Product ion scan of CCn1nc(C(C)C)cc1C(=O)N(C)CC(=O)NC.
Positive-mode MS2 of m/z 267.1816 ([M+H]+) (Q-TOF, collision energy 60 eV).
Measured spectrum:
67.043 (6), 94.051 (5), 95.058 (4), 122.046 (11), 137.072 (100), 138.064 (5)
